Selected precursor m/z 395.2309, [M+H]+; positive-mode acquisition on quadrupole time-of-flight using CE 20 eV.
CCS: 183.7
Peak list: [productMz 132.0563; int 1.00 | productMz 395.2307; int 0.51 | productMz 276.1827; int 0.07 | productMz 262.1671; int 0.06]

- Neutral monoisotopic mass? 394.2230
- Which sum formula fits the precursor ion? C20H27N8O+
- Peak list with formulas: 276.1827 C14H22N5O+; 262.1671 C13H20N5O+; 132.0563 C7H6N3+
- Label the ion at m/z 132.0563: C7H6N3+
- The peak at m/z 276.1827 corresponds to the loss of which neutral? C6H5N3
- Proposed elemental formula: C20H26N8O
- Unsaturation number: 12
- Substructure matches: amide; secondary amine; pyrrolidine; pyrazole; pyrimidine
- Annotated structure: Cc1nc(C(=O)N(C)C)nc(N2CCC(NCc3cnn4ncccc34)C2)c1C
